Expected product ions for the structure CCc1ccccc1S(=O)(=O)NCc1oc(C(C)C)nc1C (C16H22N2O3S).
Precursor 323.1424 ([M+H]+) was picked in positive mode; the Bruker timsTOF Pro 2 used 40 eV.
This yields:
Ion m/z                   Relative intensity [%]
---------------------------------------------------
138.0918                  100
83.0605                   86
126.0917                  39
153.1027                  37
105.0702                  34
84.0678                   25
323.1417                  25
111.0555                  22
135.0265                  14
110.0603                  7
124.0766                  6
84.0445                   6
96.0811                   5
125.0834                  5
253.1004                  5
110.0966                  5
CCS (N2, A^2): 176.5
